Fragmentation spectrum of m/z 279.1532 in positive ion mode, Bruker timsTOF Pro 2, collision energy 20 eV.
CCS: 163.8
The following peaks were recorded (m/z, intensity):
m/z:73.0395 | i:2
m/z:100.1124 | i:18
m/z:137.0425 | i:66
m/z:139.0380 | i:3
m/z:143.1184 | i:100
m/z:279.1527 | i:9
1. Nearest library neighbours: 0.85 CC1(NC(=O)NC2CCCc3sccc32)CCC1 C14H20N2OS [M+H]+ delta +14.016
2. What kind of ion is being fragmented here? [M+H]+
3. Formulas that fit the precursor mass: C15H22N2OS (+2.3 ppm), C10H17F3N6 (-2.7 ppm), C12H20F6 (-3.6 ppm), C11H22N2O6 (-6.7 ppm), C17H20F2O (-8.3 ppm); 18 CHNOPSFCl formulas within 10 ppm
4. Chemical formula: C15H22N2OS
5. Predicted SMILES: CCC1(CNC(=O)NC2CCCc3sccc32)CC1
